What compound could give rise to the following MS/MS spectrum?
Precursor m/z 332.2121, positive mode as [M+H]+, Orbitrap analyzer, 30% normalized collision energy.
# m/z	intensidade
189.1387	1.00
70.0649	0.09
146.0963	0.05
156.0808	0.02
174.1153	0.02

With [M+H]+ as the ion type, we get M = 332.2121 - 1.0073 = 331.2048.
Of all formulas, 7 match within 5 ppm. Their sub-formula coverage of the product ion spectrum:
C22H25N3 -0.1 ppm, 100%
C14H26F5N3 +0.4 ppm, 8%
C12H23F2N9 +1.1 ppm, 98%
C9H24F3N9O -2.3 ppm, 99%
C19H26FN3O -3.5 ppm, 100%
Parsimony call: C22H25N3 (-0.1 ppm, RDBE 12) beats C19H26FN3O, which covers the fragments equally but needs more heteroatom kinds.
Product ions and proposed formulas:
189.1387 C12H17N2+, loss of C10H9N
146.0963 C10H12N+, loss of C12H14N2
70.0649 C4H8N+, loss of C18H18N2
These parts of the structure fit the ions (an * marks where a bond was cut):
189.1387 *CN1CCN(c2cccc(C)c2)CC1
Top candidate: Centhaquine, C22H25N3, SMILES Cc1cccc(N2CCN(CCc3ccc4ccccc4n3)CC2)c1
